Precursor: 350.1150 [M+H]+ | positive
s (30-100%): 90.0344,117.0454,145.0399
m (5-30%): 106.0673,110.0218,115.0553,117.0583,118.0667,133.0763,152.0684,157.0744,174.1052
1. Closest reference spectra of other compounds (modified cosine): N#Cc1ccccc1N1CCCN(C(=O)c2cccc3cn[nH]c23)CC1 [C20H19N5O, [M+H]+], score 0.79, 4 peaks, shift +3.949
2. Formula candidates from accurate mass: C17H20FN3S2 (-1.6 ppm), C11H26Cl2N3O3P (-3.3 ppm), C19H15N3O4 (+4.2 ppm), C10H18F3N3O7 (-5.6 ppm), C8H19Cl2F2N9 (-9.0 ppm); 89 CHNOPSFCl formulas within 10 ppm
3. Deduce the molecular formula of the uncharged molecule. C19H15N3O4
4. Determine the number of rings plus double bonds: 14
5. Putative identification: 2-(4-oxo-3,4-dihydrophthalazine-1-amido)-2,3-dihydro-1H-indene-2-carboxylic acid
6. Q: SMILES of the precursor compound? O=C(NC1(C(=O)O)Cc2ccccc2C1)c1n[nH]c(=O)c2ccccc12
7. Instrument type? Bruker timsTOF Pro 2
8. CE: 60 eV
9. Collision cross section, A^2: 181.3
